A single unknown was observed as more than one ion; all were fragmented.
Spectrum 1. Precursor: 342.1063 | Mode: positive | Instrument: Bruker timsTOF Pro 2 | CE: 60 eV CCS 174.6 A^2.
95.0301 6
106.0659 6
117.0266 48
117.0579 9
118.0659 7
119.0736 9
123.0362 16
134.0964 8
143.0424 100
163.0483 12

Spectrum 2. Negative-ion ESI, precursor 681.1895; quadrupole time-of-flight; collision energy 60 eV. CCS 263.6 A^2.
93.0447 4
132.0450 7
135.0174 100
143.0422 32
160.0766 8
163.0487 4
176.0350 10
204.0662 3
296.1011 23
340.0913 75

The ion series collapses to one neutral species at 341.0990 from 342.1063 as [M+H]+, 341.0984 from 681.1895 as [2M-H]-.
{"formula": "C15H14F3N3O3", "fragments": "from the [M+H]+ precursor, 163.0483 C6H6F3N2+; 134.0964 C9H12N+", "smiles": "Cc1ccc(NC(=O)C(C)n2ccc(C(F)(F)F)n2)cc1C(=O)O"}
